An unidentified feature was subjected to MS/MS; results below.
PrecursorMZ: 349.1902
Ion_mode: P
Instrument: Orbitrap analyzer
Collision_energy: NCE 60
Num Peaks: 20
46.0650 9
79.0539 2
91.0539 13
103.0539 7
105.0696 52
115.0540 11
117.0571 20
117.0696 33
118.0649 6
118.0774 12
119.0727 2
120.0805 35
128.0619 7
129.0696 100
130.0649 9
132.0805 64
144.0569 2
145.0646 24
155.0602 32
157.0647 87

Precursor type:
[M+H]+
Candidate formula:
C22H24N2O2
SMILES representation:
c1(OCC(=O)NCC(c2ccccc2)N(C)C)ccc2ccccc2c1
